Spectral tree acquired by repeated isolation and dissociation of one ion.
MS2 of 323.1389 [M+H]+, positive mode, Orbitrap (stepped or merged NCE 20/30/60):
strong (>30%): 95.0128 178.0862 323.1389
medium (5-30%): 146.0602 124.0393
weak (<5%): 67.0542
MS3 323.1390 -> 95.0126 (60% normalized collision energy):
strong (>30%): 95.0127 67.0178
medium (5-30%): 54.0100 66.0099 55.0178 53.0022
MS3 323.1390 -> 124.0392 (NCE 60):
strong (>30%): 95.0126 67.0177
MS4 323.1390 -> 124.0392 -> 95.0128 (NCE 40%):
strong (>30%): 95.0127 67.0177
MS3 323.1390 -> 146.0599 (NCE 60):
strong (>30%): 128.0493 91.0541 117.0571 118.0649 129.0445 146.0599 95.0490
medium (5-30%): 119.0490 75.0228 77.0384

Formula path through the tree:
C19H19N2O3+ -(C14H16N2O)-> C5H3O2+
C19H19N2O3+ -(C13H13NO)-> C6H6NO2+ -(CH3N)-> C5H3O2+
C19H19N2O3+ -(C10H11NO2)-> C9H8NO+
Question: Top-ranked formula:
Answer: C19H18N2O3
Question: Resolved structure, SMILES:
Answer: O=C(c1ccoc1)N1CCC(Oc2cccc3cccnc23)CC1
